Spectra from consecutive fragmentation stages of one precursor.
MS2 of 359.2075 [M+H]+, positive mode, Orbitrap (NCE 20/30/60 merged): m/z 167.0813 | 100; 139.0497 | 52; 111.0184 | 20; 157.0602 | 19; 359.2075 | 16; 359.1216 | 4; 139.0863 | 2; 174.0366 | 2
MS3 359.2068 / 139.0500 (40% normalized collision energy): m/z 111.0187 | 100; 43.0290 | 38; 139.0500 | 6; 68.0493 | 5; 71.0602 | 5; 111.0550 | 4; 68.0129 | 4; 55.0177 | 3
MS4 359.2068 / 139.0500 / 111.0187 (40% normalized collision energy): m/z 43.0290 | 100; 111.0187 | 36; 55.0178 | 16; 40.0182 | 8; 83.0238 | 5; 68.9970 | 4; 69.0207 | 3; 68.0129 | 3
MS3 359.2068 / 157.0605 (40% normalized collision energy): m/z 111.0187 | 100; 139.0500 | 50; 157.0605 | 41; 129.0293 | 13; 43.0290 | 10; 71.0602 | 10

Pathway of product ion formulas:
C19H27N4O3+, minus C13H20N2O gives C6H7N2O2+, minus C2H4 gives C4H3N2O2+
1. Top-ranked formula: C19H26N4O3
2. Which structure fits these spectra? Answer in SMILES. CCOc1nn(CC)cc1C(=O)N1CCN(c2ccccc2OC)CC1
